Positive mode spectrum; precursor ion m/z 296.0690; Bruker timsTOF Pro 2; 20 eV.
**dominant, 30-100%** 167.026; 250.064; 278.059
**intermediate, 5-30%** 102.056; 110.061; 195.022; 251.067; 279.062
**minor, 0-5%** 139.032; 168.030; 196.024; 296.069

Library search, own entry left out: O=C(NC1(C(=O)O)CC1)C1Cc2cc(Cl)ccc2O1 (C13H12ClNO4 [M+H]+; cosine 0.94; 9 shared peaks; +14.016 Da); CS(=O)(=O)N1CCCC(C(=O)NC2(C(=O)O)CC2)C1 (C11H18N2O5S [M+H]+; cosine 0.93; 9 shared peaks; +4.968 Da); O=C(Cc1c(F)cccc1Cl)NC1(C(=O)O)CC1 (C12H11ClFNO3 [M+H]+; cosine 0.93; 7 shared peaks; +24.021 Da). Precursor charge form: [M+H]+. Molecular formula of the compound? C14H14ClNO4. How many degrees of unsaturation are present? 8. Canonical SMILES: O=C(NC1(C(=O)O)CC1)C1COc2ccc(Cl)cc2C1.
